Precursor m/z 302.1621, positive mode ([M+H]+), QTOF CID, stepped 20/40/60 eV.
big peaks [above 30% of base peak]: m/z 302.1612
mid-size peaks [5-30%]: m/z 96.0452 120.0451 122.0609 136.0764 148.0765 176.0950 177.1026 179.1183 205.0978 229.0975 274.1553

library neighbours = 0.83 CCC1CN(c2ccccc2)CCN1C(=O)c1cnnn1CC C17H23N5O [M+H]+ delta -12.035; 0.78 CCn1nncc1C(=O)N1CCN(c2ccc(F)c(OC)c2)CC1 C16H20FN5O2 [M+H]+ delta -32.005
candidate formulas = C10H22F3N5S (+0.1 ppm), C15H19N5O2 (+3.2 ppm), C11H25ClFN3O3 (-6.7 ppm); 22 CHNOPSFCl formulas within 10 ppm
formula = C15H19N5O2
precursor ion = C15H20N5O2+
fragments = 205.0978 C11H13N2O2+, 179.1183 C10H15N2O+, 148.0765 C9H10NO+, 136.0764 C8H10NO+, 120.0451 C7H6NO+
smiles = CCn1nncc1C(=O)N1CCN(c2ccccc2O)CC1
